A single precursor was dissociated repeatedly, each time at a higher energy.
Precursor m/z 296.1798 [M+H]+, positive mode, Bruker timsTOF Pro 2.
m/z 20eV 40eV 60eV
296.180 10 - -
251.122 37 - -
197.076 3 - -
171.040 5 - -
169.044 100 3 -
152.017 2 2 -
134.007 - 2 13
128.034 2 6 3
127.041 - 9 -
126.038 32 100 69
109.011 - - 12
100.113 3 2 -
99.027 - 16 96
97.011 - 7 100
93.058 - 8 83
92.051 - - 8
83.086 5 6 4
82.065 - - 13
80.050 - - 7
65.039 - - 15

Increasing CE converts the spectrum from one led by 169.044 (C7H9N2OS+) to one led by 97.011 (C5H5S+).
fragments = 251.122 C13H19N2OS+; 169.044 C7H9N2OS+; 134.007 C7H4NS+; 126.038 C6H8NS+; 109.011 C6H5S+; 99.027 C5H7S+; 97.011 C5H5S+; 93.058 C6H7N+
formula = C15H25N3OS
smiles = CN(C)C(CNC(=O)NC(C)(C)C1CC1)c1cccs1
name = 3-(2-cyclopropylpropan-2-yl)-1-[2-(dimethylamino)-2-(thiophen-2-yl)ethyl]urea
